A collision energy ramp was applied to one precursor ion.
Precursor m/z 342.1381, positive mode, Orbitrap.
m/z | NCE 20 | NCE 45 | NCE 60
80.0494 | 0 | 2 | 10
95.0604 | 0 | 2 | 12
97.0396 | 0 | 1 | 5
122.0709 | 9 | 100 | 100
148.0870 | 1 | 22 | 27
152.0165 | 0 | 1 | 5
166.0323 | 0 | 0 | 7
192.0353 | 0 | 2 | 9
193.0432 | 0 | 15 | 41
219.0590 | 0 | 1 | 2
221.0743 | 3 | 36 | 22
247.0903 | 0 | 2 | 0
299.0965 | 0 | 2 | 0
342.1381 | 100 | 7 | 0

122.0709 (C6H8N3+) becomes the base peak at high energy, while 342.1381 (C17H20N5OS+) holds that role at low energy.
1. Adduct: [M+H]+
2. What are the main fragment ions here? 221.0743 C11H13N2OS+, 193.0432 C9H9N2OS+, 148.0870 C8H10N3+, 122.0709 C6H8N3+
3. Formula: C17H19N5OS
4. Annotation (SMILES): n1cccnc1N1CCN(c2nc3ccc(OCC)cc3s2)CC1
